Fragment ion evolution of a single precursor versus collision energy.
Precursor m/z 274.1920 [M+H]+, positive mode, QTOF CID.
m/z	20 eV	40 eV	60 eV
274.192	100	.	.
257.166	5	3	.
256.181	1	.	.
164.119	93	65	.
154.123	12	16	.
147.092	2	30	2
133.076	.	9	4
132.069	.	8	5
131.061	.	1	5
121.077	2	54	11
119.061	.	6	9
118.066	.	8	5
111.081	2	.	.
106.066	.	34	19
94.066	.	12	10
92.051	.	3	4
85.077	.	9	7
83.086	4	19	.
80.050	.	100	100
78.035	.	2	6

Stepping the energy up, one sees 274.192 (C16H24N3O+) lose its lead to 80.050 (C5H6N+).
Molecular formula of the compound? C16H23N3O. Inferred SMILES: CC1(C)CC(C(=O)N2CCNC(c3cccnc3)C2)C1.
